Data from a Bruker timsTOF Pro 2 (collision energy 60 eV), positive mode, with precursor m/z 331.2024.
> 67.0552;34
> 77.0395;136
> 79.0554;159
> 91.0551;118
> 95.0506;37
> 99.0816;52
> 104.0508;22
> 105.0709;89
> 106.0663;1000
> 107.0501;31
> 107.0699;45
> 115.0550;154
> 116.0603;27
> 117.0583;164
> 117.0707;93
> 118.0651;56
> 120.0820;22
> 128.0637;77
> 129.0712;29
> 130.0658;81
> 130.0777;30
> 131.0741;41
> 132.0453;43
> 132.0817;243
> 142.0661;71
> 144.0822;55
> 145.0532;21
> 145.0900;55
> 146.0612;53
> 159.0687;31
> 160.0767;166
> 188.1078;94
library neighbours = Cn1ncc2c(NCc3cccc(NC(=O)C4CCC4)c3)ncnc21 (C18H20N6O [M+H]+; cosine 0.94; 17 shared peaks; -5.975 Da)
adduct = [M+H]+
formula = C19H26N2O3
precursor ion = C19H27N2O3+
smiles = COCC1(C(=O)NCc2cccc(NC(=O)C3CCC3)c2)CCC1
name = N-[(3-cyclobutaneamidophenyl)methyl]-1-(methoxymethyl)cyclobutane-1-carboxamide
